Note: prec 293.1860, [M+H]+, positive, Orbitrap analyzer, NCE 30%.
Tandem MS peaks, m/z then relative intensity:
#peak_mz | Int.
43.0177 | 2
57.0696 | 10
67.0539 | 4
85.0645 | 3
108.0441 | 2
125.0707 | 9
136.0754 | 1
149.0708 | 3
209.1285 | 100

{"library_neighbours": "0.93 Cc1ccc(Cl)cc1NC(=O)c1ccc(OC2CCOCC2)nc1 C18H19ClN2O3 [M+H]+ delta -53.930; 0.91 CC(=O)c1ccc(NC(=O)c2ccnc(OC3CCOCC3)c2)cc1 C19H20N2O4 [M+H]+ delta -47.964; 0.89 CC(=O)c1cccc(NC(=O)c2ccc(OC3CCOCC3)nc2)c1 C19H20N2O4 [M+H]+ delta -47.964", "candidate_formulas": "C16H24N2O3 (+0.1 ppm), C9H24N8OS (-2.2 ppm), C10H25N6O2P (+3.6 ppm), C13H25FN2O4 (-3.8 ppm); 6 CHNOPSFCl formulas within 5 ppm", "formula": "C16H24N2O3", "fragments": "209.1285 C11H17N2O2+, 125.0707 C6H9N2O+, 57.0696 C4H9+", "smiles": "CC(C)(C)C(=O)NCc1ccnc(OC2CCOCC2)c1"}
